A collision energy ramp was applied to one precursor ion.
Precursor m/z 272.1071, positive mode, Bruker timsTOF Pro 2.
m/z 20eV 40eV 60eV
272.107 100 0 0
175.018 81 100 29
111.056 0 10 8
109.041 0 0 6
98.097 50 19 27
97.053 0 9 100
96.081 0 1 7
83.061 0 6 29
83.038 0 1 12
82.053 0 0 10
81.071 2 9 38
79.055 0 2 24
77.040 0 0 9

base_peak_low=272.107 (C11H18N3O3S+); base_peak_high=97.053 (C5H7NO+)
{"adduct": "[M+H]+", "fragments": "175.018 C5H7N2O3S+; 98.097 C6H12N+; 97.053 C5H7NO+; 83.061 C4H7N2+; 83.038 C4H5NO+; 82.053 C4H6N2+; 81.071 C6H9+; 79.055 C6H7+", "formula": "C11H17N3O3S", "smiles": "o1cnc(C)c1CNS(=O)(=O)N1CC2CCC1C2"}
